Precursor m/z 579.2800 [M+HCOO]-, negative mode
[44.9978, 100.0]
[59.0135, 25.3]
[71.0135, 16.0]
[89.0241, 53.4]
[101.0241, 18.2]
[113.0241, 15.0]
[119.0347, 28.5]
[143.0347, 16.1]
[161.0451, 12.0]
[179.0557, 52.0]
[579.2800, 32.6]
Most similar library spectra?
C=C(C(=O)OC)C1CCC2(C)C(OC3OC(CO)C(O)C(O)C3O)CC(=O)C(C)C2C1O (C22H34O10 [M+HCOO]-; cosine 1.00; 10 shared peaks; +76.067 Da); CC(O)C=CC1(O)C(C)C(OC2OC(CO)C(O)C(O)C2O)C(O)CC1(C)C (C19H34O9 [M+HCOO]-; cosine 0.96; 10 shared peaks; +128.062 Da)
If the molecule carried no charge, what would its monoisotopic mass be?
534.2829
Which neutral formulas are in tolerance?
C29H42O9 (-2.0 ppm), C21H43ClN10S2 (+3.0 ppm), C25H46N2O6S2 (+3.9 ppm); 130 CHNOPSFCl formulas within 5 ppm
Elemental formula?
C29H42O9
Top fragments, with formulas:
179.0557 C6H11O6-; 89.0241 C3H5O3-; 44.9978 CHO2-
What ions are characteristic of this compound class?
113.0241 = hexuronic-acid or hexose ring fragment; 59.0135 = acetate or sugar cross-ring ion
Structural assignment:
CC12CCC(OC3OC(CO)C(O)C(O)C3O)CC1=CCC1C2CCC2(C)C(C3=CC(=O)OC3)CCC12O
MS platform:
Orbitrap ID-X
Energy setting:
NCE 20%
